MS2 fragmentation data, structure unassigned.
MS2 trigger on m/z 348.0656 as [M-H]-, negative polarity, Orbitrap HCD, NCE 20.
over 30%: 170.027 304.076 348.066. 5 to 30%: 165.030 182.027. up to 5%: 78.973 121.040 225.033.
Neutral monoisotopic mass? 349.0732
The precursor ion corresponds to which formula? C15H14N3O5S-
Assigned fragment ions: 304.076 C14H14N3O3S-; 170.027 C7H8NO2S-; 165.030 C7H5N2O3-
Q: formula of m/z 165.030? C7H5N2O3-
In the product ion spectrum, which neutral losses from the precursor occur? CO2 (carbon dioxide) to 304.076
Elemental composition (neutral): C15H15N3O5S
Determine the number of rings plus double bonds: 10
What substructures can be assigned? carboxylic acid; amide; sulfonamide; benzene ring; pyridine
Enter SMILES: c1cc(CCNC(=O)c2ccnc(C(=O)O)c2)ccc1S(N)(=O)=O
